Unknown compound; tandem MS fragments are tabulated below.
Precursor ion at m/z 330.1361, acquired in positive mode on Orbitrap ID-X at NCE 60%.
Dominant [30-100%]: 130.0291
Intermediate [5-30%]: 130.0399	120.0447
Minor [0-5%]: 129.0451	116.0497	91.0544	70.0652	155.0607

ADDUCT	[M+H]+
FORMULA	C19H15N5O
SMILES	N#Cc1cccc(C(=O)N2CC(n3cc(-c4ccccc4)nn3)C2)c1
